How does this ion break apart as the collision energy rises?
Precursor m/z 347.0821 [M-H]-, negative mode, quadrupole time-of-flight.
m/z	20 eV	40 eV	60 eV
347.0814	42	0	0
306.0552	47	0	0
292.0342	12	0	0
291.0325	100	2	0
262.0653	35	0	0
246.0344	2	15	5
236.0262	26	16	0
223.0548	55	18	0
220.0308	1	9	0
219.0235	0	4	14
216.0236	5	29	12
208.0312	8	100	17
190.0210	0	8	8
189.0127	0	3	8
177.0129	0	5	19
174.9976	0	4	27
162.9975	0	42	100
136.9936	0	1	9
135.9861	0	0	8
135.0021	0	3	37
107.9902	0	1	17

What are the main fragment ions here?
246.0344 C11H8N3O2S-; 223.0548 C10H11N2O2S-; 219.0235 C10H7N2O2S-; 216.0236 C10H6N3OS-; 208.0312 C9H8N2O2S-; 177.0129 C8H5N2OS-; 174.9976 C8H3N2OS-
Neutral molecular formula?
C15H16N4O4S
Elucidated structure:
COCc1nc(OC)c2c(C)c(C(=O)Nc3conc3C)sc2n1
